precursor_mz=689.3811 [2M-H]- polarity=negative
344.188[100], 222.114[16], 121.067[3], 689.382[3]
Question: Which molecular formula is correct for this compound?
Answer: C20H27NO4
Question: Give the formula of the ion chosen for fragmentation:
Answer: C40H53N2O8-
Question: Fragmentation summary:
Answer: 344.188 C20H26NO4-; 222.114 C12H16NO3-; 121.067 C8H9O-
Question: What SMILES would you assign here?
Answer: Cc1cccc(C)c1OCC(C)NC(=O)C12CCC(C(=O)O)(CC1)C2
Question: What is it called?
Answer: 4-{[1-(2,6-dimethylphenoxy)propan-2-yl]carbamoyl}bicyclo[2.2.1]heptane-1-carboxylic acid
Question: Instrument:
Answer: Bruker timsTOF Pro 2
Question: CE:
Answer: stepped 20/40/60 eV
Question: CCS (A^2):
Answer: 268.8
